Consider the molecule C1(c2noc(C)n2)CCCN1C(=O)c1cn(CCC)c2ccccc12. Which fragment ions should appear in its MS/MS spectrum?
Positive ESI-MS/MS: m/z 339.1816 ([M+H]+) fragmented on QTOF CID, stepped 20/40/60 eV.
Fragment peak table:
116.0501	93
144.0449	378
186.0923	1000
